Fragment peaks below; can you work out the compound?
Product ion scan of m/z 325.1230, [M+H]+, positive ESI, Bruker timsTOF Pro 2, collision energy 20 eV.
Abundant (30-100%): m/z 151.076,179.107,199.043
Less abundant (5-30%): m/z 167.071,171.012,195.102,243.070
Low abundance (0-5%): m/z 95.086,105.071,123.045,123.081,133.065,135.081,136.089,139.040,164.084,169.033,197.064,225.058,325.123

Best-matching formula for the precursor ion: C15H21N2O4S+
What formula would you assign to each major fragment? 243.070 C11H15O4S+; 199.043 C9H11O3S+; 197.064 C10H13O2S+; 179.107 C11H15O2+; 151.076 C9H11O2+
Formula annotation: C15H20N2O4S
IHD? 7
Which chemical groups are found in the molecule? benzene ring, pyrazole
Please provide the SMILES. c1c(OCC)c(C)cc(OCC)c1S(=O)(=O)n1ccc(C)n1
